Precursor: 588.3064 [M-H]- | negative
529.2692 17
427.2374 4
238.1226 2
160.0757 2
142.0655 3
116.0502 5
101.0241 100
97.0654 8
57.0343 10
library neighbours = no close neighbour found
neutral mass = 589.3152
formula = C34H43N3O6
class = Indoles and derivatives / Indoles
smiles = CC(=O)NC1CC(=O)C23C(=O)NC(Cc4c[nH]c5ccccc45)C2C(C)=C(C)C(O)C3C=CCC(C)C=C(C)C(O)C1O
instrument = Orbitrap ID-X, MSn scans merged into one pseudo-MS2
collision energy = NCE 15/20/40/60 merged
